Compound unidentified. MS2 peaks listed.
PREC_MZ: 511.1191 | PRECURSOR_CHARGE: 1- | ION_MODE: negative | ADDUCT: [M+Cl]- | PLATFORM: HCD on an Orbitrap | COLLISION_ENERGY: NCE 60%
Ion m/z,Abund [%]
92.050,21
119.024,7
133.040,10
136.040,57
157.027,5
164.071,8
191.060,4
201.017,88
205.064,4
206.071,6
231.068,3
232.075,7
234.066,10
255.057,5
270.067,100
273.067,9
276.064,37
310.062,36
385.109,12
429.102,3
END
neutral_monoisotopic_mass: 476.1496. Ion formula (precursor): C25H21ClFN4O5-. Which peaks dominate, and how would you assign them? 255.057 C14H8FN2O2-, 92.050 C6H6N-. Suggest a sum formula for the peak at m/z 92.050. C6H6N-. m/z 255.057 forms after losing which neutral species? C11H13ClN2O3. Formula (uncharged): C25H21FN4O5. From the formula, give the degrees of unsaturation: 17. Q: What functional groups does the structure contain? ester; amide; benzene ring; pyridine; pyrimidine; aryl fluoride. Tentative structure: CCOC(=O)c1ccccc1NC(=O)Cn1c(=O)n(Cc2ccc(F)cc2)c(=O)c2ncccc21.
